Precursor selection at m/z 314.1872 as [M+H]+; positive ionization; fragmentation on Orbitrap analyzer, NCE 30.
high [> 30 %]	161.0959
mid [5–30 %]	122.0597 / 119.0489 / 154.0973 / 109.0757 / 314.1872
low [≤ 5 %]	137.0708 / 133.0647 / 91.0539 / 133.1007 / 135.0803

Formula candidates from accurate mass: C16H28NO3P (-2.4 ppm), C18H23N3O2 (+2.9 ppm), C12H25F2N3O4 (-4.4 ppm); 14 CHNOPSFCl formulas within 5 ppm. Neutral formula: C18H23N3O2. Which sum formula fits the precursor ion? C18H24N3O2+. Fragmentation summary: 161.0959 C11H13O+; 154.0973 C7H12N3O+; 137.0708 C7H9N2O+; 122.0597 C7H8NO+; 119.0489 C8H7O+; 109.0757 C6H9N2+. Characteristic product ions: 91.0539 = benzyl/tropylium. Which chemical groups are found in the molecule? amide, benzene ring, pyrazole. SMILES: Cc1n[nH]c(C)c1CC(=O)NC1CC(C)(C)Oc2ccccc21.
